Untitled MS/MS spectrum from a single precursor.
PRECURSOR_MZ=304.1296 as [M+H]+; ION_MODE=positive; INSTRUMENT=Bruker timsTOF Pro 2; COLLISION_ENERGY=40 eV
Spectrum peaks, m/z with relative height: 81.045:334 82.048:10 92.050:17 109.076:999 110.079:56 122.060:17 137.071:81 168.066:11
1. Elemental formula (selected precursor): C15H18N3O4+
2. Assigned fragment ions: 137.071 C7H9N2O+, 109.076 C6H9N2+, 81.045 C4H5N2+
3. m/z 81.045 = C4H5N2+
4. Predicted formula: C15H17N3O4
5. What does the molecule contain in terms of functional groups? carboxylic acid, amide, benzene ring, pyrazole
6. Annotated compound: 2-{3-[2-(1-ethyl-1H-pyrazol-3-yl)acetamido]phenoxy}acetic acid
7. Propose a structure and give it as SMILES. CCn1ccc(CC(=O)Nc2cccc(OCC(=O)O)c2)n1
